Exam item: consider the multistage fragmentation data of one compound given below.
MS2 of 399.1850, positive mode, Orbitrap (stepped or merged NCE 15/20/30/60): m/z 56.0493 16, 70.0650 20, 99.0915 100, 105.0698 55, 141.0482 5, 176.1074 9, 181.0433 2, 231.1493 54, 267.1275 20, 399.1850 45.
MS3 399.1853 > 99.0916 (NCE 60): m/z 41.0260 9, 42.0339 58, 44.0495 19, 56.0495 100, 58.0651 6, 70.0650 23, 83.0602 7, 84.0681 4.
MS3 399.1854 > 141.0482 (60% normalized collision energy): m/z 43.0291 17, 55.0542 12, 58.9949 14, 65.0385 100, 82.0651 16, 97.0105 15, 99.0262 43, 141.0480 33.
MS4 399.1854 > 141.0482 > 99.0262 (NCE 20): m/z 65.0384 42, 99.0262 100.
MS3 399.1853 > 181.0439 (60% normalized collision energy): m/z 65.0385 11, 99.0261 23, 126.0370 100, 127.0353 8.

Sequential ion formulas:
C21H27N4O2S+ -(C16H16N2O2S)-> C5H11N2+
C21H27N4O2S+ -(C15H18N2O2)-> C6H9N2S+ -(CH2N2)-> C5H7S+
C21H27N4O2S+ -(C13H18N2O)-> C8H9N2OS+
Q: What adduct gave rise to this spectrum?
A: [M+H]+
Q: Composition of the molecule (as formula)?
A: C21H26N4O2S
Q: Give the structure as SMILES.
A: Cc1ccc(CC(=O)N2CCN(CC(=O)Nc3nc4c(s3)CCC4)CC2)cc1
